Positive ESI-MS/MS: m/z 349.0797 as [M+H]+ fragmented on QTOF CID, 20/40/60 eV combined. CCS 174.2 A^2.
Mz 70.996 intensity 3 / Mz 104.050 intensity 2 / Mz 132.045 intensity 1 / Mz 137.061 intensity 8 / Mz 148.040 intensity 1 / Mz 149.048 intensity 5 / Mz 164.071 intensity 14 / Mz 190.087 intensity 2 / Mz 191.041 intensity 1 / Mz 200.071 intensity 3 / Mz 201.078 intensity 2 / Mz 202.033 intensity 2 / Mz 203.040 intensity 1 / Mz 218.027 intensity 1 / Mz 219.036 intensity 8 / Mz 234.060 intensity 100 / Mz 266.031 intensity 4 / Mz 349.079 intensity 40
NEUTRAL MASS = 348.0715
CANDIDATE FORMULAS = C15H13F5N2S (+1.3 ppm), C21H14FO2P (+2.5 ppm), C15H16N4O2S2 (+2.7 ppm), C19H18ClFOS (-7.7 ppm), C13H17ClF4O4 (-7.8 ppm); 119 CHNOPSFCl formulas within 10 ppm
FORMULA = C15H16N4O2S2
PRECURSOR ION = C15H17N4O2S2+
SMILES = COc1cccc(-c2nc(CSc3nnc(C)[nH]3)cs2)c1OC
